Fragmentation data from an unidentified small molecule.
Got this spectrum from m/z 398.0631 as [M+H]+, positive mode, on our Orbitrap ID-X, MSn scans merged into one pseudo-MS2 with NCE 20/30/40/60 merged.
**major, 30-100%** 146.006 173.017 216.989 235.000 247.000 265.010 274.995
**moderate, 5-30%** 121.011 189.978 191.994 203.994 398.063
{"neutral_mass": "397.0555", "precursor_ion": "C19H16N3O3S2+", "formula": "C19H15N3O3S2", "smiles": "COc1ccccc1NC(=O)Cn1cnc2scc(-c3cccs3)c2c1=O"}
